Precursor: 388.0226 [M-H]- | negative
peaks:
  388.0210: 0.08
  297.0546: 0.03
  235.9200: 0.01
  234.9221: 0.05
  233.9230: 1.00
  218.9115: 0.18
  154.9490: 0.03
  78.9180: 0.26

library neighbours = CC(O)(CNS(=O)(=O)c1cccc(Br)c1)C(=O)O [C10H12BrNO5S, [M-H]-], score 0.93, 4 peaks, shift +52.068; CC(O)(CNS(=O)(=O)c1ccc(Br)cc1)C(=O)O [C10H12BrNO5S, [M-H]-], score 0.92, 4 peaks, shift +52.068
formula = C15H20BrNO4S
fragments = 233.9230 C6H5BrNO2S-, 218.9115 C6H4BrO2S-, 78.9180 Br-
smiles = O=C(O)C1CCCCCCC1NS(=O)(=O)c1cccc(Br)c1
instrument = Bruker timsTOF Pro 2
collision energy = 40 eV
ccs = 188.0
